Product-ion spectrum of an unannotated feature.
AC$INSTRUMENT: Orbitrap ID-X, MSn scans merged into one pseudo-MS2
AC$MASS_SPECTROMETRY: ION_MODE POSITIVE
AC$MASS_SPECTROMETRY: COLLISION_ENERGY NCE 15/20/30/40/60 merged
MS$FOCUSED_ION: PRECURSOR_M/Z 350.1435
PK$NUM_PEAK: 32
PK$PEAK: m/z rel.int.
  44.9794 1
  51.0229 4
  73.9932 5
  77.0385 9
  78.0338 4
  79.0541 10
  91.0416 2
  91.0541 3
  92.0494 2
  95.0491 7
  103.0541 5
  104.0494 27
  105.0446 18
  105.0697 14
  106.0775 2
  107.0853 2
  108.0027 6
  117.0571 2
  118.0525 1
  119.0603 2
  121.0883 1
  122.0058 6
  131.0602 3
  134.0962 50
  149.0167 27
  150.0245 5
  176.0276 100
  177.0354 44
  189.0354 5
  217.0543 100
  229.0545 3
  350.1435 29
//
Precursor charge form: [M+H]+
What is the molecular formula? C19H19N5S
Functional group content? aniline nitrogen; nitrile; thioether; benzene ring
Structure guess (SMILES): c1ccccc1-n1c(CNc2ccc(C)cc2C)nnc1SCC#N
